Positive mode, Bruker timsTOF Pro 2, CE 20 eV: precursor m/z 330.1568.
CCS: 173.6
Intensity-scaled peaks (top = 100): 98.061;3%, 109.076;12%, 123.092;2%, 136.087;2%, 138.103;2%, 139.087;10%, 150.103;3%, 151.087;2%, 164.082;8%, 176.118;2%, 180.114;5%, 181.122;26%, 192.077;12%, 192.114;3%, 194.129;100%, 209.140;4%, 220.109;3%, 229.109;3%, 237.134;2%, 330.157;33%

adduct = [M+H]+
neutral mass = 329.1488
formula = C16H19N5O3
groups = tertiary amine; morpholine; furan; pyrazole
smiles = CCn1cc(C2CN(Cc3nc(-c4ccoc4)no3)CCO2)cn1
